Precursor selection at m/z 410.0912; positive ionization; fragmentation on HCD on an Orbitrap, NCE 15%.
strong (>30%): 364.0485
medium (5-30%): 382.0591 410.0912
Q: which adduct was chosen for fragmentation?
[M+H]+
Which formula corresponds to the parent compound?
C21H16ClN3O4
Main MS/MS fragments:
382.0591 C19H13ClN3O4+; 364.0485 C19H11ClN3O3+
Substructure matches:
ester; aniline nitrogen; benzene ring; pyridine; furan; aryl chloride
Q: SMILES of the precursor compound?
CCOC(=O)c1c(Nc2ccccc2Cl)oc(C=C2C=Nc3ncccc32)c1O
Identify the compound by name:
Cdc7-IN-1
